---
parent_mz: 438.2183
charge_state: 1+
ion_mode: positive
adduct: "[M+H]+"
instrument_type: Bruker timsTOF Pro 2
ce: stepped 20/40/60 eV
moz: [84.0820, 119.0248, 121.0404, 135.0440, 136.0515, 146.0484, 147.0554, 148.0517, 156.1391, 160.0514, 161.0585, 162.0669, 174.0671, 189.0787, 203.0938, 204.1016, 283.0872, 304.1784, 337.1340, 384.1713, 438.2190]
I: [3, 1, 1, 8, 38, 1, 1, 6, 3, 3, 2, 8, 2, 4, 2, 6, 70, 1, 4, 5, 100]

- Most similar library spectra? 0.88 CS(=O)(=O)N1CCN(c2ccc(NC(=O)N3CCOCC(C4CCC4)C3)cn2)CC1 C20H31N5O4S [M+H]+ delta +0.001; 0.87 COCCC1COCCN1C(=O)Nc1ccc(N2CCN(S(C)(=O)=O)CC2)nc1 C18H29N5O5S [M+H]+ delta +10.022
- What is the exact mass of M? 437.2097
- Formula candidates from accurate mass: C21H27N9S (0.0 ppm), C20H31N5O4S (+3.1 ppm), C21H24FN9O (+5.1 ppm), C21H34ClF2NO4 (-7.8 ppm), C17H32ClF4N3O3 (+9.6 ppm); 120 CHNOPSFCl formulas within 10 ppm
- Molecular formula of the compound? C20H31N5O4S
- SMILES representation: CS(=O)(=O)N1CCN(c2ccc(NC(=O)N3CCCC(OCC4CC4)C3)cn2)CC1
